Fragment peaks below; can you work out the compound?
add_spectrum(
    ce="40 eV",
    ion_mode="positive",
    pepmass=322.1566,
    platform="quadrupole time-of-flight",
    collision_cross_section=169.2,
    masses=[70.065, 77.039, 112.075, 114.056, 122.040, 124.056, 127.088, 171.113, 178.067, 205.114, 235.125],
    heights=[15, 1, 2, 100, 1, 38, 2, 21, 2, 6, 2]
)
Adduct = [M+H]+
Fragments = 205.114 C12H14FN2+; 171.113 C8H15N2O2+; 124.056 C7H7FN+; 114.056 C5H8NO2+; 70.065 C4H8N+
Formula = C16H20FN3O3
Groups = lactam; tertiary amine; carbamate; benzene ring; aryl fluoride
Smiles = C1CN(CCN(C)C2CCN(c3ccccc3F)C2=O)C(=O)O1
